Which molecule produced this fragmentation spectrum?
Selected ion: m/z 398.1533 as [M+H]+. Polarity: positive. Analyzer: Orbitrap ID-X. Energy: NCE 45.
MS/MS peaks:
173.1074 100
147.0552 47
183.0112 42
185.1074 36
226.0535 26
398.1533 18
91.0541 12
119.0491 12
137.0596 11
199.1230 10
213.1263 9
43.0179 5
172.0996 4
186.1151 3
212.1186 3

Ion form [M+H]+; neutral M computed as 398.1533 - 1.0073 = 397.1460.
Taking C21H23N3O3S from the 64 candidates at 5 ppm (0.0 ppm error, RDBE 12).
Key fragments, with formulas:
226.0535 C10H12NO3S+, loss of C11H12N2
199.1230 C13H15N2+, loss of C8H9NO3S
185.1074 C12H13N2+, loss of C9H11NO3S
183.0112 C8H7O3S+, loss of C13H17N3
173.1074 C11H13N2+, loss of C10H11NO3S
172.0996 C11H12N2+, loss of C10H12NO3S
119.0491 C8H7O+, loss of C13H17N3O2S
91.0541 C7H7+, loss of C14H17N3O3S
43.0179 C2H3O+, loss of C19H21N3O2S
Structural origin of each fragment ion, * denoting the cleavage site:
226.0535 *CCNS(=O)(=O)c1ccc(C(C)=O)cc1
199.1230 *CCn1nc(C)c(-c2ccccc2)c1C
185.1074 *Cn1nc(C)c(-c2ccccc2)c1C
183.0112 *S(=O)(=O)c1ccc(C(C)=O)cc1
Candidate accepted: c1(-c2c(C)nn(CCNS(=O)(=O)c3ccc(C(C)=O)cc3)c2C)ccccc1, C21H23N3O3S.
